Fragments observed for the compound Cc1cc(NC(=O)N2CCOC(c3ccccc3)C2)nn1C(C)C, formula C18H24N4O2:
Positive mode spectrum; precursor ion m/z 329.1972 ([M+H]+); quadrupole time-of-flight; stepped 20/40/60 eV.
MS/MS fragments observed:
HIGH (> 30 %): m/z 124.0510 164.1074 166.0980 329.1980
MID (5–30 %): m/z 91.0547 103.0547 105.0703 118.0658 119.0743 120.0810 146.0969
